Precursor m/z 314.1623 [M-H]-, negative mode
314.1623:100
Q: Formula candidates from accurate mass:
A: C16H21N5O2 (+0.2 ppm), C12H26FNO7 (+0.8 ppm), C16H29NOS2 (+1.6 ppm); 11 CHNOPSFCl formulas within 5 ppm
Q: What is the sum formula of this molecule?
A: C16H21N5O2
Q: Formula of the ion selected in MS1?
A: C16H20N5O2-
Q: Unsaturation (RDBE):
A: 9
Q: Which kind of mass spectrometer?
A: Orbitrap ID-X
Q: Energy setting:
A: NCE 20
